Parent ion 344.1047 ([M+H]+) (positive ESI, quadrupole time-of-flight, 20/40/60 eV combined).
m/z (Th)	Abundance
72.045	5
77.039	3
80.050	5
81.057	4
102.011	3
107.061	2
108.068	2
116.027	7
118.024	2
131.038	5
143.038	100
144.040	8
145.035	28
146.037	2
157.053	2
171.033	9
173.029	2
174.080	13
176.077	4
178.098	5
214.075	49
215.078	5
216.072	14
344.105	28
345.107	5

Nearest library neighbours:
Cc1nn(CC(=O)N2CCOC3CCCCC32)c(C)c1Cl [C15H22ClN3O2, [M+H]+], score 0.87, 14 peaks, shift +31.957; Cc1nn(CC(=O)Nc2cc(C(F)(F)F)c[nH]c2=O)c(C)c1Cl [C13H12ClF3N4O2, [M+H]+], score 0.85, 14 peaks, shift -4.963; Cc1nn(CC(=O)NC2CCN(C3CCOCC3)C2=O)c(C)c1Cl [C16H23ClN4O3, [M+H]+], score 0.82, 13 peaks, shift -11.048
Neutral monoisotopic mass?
343.0967
What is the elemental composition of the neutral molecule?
C14H19Cl2N5O
Annotate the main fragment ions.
214.075 C9H13ClN3O+; 178.098 C9H12N3O+; 174.080 C7H13ClN3+; 171.033 C7H8ClN2O+; 143.038 C6H8ClN2+; 131.038 C5H8ClN2+; 80.050 C5H6N+; 72.045 C3H6NO+
Contained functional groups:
amide; pyrazole; aryl chloride
Proposed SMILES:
c1(C)c(Cl)c(C)nn1CCNC(=O)Cn1nc(C)c(Cl)c1C
